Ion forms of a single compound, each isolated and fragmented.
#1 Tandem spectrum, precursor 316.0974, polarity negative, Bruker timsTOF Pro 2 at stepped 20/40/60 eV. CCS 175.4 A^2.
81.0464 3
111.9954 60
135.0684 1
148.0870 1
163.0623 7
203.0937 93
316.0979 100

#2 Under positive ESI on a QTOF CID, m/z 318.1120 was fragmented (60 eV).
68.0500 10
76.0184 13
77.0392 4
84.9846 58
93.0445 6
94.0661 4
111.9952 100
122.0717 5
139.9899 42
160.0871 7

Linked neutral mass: 317.1047 from 316.0974 as [M-H]-; 317.1047 from 318.1120 as [M+H]+
FORMULA	C15H16ClN5O
FRAGMENTS	from the [M-H]- precursor, 203.0937 C10H11N4O-; 163.0623 C7H7N4O-; 111.9954 C5H3ClN-
SMILES	O=C(NCc1nnc(C2CC2)n1C1CC1)c1ccncc1Cl
